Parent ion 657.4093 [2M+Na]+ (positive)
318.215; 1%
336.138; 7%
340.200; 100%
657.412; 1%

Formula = C18H27N3O2
Fragments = 340.200 C18H27N3NaO2+
Rdbe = 7
Instrument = Bruker timsTOF Pro 2
Collision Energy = 20 eV
Ccs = 251.0
